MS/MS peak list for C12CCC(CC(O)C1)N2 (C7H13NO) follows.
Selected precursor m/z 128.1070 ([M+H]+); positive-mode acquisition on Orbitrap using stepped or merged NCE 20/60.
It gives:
          mz      rel_int
-------------------------
     41.0385          2.5
     42.0338          2.5
     44.0494          5.1
     55.0541          3.4
     56.0493          2.4
     67.0540         21.4
     84.0806         17.1
     91.0540          7.1
     93.0696          7.7
     95.0489          6.1
    128.1069        100.0
